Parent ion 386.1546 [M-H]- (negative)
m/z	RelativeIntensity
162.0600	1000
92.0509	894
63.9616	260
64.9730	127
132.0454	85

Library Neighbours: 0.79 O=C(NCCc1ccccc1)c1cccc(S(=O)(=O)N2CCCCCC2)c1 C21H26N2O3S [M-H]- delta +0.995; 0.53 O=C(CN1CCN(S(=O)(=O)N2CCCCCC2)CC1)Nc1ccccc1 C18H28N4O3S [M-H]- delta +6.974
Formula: C20H25N3O3S
Fragments: 162.0600 C6H12NO2S-, 132.0454 C8H6NO-, 92.0509 C6H6N-, 63.9616 O2S-
Smiles: O=C(NCCc1ccccn1)c1cccc(S(=O)(=O)N2CCCCCC2)c1
Instrument: Bruker timsTOF Pro 2
Collision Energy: 60 eV
Ccs: 193.3
